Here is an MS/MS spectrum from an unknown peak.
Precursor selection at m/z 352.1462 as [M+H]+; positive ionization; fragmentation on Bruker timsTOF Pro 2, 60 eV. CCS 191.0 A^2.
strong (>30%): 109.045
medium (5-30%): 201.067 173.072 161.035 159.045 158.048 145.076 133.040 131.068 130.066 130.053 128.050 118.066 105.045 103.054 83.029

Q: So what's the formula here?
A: C20H18FN3O2
Q: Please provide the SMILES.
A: O=C(c1ccc2c(c1)[nH]c(=O)n2C1CC1)N1CC(c2ccc(F)cc2)C1
Q: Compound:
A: 1-cyclopropyl-5-[3-(4-fluorophenyl)azetidine-1-carbonyl]-2,3-dihydro-1H-1,3-benzodiazol-2-one
